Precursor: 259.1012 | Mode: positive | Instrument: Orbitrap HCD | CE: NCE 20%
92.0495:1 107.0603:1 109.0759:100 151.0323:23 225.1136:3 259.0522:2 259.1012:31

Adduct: [M+H]+
Neutral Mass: 258.0939
Formula: C13H14N4S
Precursor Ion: C13H15N4S+
Fragments: 225.1136 C13H13N4+, 151.0323 C7H7N2S+, 109.0759 C6H9N2+
Smiles: Nc1ccc(N=C(S)Nc2ccc(N)cc2)cc1
Name: 1,3-bis(4-aminophenyl)thiourea
